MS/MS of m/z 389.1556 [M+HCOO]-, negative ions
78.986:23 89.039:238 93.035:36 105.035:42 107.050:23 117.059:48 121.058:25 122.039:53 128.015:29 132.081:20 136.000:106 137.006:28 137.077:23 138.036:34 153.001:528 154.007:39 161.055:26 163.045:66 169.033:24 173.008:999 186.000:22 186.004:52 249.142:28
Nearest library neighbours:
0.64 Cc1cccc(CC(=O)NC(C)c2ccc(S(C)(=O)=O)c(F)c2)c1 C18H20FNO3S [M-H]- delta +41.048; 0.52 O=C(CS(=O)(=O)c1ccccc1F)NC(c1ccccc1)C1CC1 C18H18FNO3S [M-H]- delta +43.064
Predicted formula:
C16H25FN2O3S
Proposed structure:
CCC(C)(CC)NC(=O)NC(C)c1ccc(S(C)(=O)=O)c(F)c1
Instrument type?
Bruker timsTOF Pro 2
Energy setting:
60 eV
Collision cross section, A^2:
192.8
